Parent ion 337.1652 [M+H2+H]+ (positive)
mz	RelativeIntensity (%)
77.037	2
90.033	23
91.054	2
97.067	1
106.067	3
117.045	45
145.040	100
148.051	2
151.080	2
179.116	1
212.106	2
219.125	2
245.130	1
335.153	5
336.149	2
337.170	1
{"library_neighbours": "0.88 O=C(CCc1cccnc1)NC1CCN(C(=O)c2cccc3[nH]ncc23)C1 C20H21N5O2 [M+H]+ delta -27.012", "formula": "C19H18N4O2", "fragments": "145.040 C8H5N2O+, 117.045 C7H5N2+, 90.033 C6H4N+", "smiles": "CN(C(=O)c1cccc2[nH]ncc12)C1CCN(c2ccccc2)C1=O", "instrument": "Bruker timsTOF Pro 2", "collision_energy": "20/40/60 eV combined", "ccs": "180.6"}
